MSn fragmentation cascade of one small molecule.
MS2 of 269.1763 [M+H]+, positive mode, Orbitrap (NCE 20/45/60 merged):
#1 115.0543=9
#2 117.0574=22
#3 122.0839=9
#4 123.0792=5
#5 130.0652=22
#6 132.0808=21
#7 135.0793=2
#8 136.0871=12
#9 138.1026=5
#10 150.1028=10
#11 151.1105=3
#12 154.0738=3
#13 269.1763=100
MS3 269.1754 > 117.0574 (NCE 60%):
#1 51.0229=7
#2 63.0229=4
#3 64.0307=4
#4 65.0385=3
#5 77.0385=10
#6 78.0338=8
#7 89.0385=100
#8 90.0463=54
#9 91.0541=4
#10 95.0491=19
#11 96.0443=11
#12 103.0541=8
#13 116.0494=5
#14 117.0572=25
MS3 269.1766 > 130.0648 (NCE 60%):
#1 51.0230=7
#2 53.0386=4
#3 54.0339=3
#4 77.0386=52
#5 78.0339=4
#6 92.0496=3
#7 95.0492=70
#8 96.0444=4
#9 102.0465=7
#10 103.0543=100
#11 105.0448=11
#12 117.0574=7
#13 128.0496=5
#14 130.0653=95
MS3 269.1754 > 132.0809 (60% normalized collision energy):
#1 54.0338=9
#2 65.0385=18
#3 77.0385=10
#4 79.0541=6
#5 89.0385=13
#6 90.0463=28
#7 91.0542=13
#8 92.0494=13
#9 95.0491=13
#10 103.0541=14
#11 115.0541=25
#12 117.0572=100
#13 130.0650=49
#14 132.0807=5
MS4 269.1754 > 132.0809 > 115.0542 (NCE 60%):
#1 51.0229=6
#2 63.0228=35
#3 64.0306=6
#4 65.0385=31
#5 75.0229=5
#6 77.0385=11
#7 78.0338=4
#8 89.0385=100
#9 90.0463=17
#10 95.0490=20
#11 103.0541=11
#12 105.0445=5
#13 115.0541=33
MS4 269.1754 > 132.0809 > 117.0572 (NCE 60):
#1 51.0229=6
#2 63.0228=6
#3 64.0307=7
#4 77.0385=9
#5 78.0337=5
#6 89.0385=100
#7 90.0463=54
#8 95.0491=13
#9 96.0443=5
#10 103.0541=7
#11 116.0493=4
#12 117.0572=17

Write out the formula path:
C16H21N4+ -(C8H14N3)-> C8H7N+
C16H21N4+ -(C7H13N3)-> C9H8N+
C16H21N4+ -(C7H11N3)-> C9H10N+ -(H3N)-> C9H7+
C16H21N4+ -(C7H11N3)-> C9H10N+ -(CH3)-> C8H7N+
FORMULA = C16H20N4
SMILES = CC(C)c1cc(N2CCCC2c2cccnc2)ncn1
